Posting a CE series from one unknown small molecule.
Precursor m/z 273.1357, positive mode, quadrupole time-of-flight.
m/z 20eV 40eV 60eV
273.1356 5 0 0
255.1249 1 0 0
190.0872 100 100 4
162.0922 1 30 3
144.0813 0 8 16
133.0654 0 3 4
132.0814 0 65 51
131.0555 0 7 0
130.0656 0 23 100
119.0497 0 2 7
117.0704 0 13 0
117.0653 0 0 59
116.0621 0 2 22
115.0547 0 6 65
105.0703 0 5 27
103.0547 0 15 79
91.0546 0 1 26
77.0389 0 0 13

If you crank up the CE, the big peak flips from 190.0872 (C11H12NO2+) to 130.0656 (C9H8N+).
Q: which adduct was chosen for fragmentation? [M+H]+
Label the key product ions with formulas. 190.0872 C11H12NO2+; 162.0922 C10H12NO+; 144.0813 C10H10N+; 132.0814 C9H10N+; 130.0656 C9H8N+; 117.0704 C9H9+; 116.0621 C9H8+; 115.0547 C9H7+
Q: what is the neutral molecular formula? C14H16N4O2
Any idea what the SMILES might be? Cn1cnnc1CN1Cc2ccccc2C(C(=O)O)C1
